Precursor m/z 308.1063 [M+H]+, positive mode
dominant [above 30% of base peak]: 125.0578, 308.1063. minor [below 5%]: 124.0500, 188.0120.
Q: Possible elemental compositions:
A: C14H17N3O3S (-0.1 ppm), C9H18ClN7OS (+2.7 ppm), C9H17F4N3O2S (+4.1 ppm); 25 CHNOPSFCl formulas within 5 ppm
Q: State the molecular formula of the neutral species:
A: C14H17N3O3S
Q: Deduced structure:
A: COc1ncc(NS(=O)(=O)c2c(C)cc(C)cc2C)cn1
Q: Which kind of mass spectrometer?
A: Orbitrap ID-X
Q: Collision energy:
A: 20% (normalized)
